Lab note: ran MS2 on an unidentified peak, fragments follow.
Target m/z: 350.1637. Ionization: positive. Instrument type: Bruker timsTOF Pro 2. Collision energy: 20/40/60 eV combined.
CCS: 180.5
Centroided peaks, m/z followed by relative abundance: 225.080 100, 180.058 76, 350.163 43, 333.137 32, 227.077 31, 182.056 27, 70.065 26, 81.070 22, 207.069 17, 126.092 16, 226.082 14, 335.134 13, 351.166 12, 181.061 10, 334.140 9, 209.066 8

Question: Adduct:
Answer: [M+H]+
Question: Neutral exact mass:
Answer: 349.1557
Question: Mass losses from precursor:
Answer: H3N (ammonia) to 333.137
Question: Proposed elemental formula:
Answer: C18H24ClN3O2
Question: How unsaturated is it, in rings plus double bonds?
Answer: 8
Question: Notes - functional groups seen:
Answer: amide; lactam; primary amine; benzene ring; aryl chloride
Question: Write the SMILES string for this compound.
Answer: NC1CCCC(C(=O)NC2CCCN(c3ccccc3Cl)C2=O)C1
